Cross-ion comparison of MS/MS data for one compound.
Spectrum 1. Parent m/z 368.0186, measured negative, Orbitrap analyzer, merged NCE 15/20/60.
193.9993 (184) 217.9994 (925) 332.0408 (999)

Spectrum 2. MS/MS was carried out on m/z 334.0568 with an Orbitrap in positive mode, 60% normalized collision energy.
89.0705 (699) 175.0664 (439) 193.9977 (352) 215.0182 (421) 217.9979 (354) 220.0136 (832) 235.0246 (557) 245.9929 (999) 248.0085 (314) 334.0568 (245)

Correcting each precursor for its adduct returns 333.0492 from 368.0186 as [M+Cl]-, 333.0495 from 334.0568 as [M+H]+.
Q: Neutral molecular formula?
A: C13H11ClF3N3O2
Q: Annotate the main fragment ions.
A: from the [M+Cl]- precursor, 332.0408 C13H10ClF3N3O2-, 193.9993 C7H4ClF3N-
Q: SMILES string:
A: Cn1c(Nc2ccc(Cl)c(C(F)(F)F)c2)cc(=O)n(C)c1=O
